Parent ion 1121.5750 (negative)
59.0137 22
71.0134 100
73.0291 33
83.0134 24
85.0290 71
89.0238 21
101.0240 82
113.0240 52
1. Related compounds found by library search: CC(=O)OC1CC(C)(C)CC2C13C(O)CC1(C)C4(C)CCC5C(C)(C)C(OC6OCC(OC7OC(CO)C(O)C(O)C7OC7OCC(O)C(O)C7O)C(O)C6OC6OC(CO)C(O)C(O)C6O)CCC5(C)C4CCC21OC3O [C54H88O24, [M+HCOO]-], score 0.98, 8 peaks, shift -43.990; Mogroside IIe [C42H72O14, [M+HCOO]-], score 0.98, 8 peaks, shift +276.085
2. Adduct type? [M+HCOO]-
3. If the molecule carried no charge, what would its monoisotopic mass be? 1076.5767
4. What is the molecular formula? C53H88O22
5. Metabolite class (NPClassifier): Terpenoids; Triterpenoids; Oleanane triterpenoids
6. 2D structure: CC1OC(OC2C(OC3COC(OC4CCC5(C)C(CCC6(C)C5CCC57OCC8(CCC(C)(CO)CC85)C(O)CC67C)C4(C)C)C(OC4OC(CO)C(O)C(O)C4O)C3O)OC(CO)C(O)C2O)C(O)C(O)C1O
7. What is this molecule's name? ardisicrenoside A
8. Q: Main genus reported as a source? Ardisia
9. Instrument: Orbitrap ID-X
10. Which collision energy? 60% (normalized)
